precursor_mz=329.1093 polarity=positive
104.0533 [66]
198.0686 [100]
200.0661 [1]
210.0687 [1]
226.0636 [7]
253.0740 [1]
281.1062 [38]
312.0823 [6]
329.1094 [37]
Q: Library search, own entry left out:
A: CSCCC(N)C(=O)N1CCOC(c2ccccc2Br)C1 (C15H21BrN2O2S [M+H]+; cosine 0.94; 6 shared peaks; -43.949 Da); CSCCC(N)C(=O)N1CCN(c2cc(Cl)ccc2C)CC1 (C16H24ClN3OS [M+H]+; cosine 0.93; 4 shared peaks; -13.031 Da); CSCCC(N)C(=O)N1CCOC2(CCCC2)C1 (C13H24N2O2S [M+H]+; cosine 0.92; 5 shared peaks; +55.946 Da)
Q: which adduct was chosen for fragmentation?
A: [M+H]+
Q: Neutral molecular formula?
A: C15H21ClN2O2S
Q: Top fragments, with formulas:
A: 312.0823 C15H19ClNO2S+; 281.1062 C14H18ClN2O2+; 226.0636 C11H13ClNO2+; 198.0686 C10H13ClNO+; 104.0533 C4H10NS+
Q: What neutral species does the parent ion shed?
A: H3N (ammonia) to 312.0823, CH4S (methanethiol) to 281.1062
Q: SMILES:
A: CSCCC(N)C(=O)N1CCOC(c2ccccc2Cl)C1
Q: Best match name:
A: (2S)-2-amino-1-[2-(2-chlorophenyl)morpholin-4-yl]-4-(methylsulfanyl)butan-1-one
Q: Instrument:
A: Bruker timsTOF Pro 2
Q: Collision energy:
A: 20 eV
Q: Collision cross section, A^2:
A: 175.7
